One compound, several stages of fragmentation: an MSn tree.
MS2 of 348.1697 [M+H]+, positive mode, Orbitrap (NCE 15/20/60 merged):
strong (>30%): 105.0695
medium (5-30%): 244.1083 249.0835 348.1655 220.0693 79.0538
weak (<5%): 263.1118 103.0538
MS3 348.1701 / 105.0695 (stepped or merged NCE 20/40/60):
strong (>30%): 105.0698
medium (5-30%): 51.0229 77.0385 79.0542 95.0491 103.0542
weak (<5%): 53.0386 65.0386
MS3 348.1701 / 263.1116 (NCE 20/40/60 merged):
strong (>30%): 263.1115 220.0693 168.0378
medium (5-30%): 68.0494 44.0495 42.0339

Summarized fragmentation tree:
C21H22N3O2+, minus C13H13N3O2 gives C8H9+
Formula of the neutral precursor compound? C21H21N3O2. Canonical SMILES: Cc1ccc(Cn2nc(C(=O)NC(C)c3ccccc3)ccc2=O)cc1.
